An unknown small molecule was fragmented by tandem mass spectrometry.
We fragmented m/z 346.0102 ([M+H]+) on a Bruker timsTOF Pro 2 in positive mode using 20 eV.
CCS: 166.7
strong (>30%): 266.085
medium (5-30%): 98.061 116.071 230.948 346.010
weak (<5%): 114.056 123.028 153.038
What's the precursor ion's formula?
C13H17BrNO3S+
What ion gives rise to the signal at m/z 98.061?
C5H8NO+
Composition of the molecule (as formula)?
C13H16BrNO3S
Compound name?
1-[4-(5-bromothiophen-2-yl)butanoyl]pyrrolidine-3-carboxylic acid
Propose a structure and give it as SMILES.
O=C(O)C1CCN(C(=O)CCCc2ccc(Br)s2)C1
